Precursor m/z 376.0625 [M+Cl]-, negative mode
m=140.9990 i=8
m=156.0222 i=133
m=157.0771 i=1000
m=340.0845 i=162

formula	C18H16ClN3O2
fragments	340.0845 C18H15ClN3O2-; 157.0771 C10H9N2-; 156.0222 C7H7ClNO-
neutral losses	ClH (hydrogen chloride) to 340.0845
rdbe	12
class	Quinolines and derivatives
groups	methoxy, urea, benzene ring, pyridine, aryl chloride
smiles	COc1ccc(Cl)cc1NC(=O)Nc1cc(C)nc2ccccc12
instrument	Orbitrap ID-X
collision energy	20% (normalized)
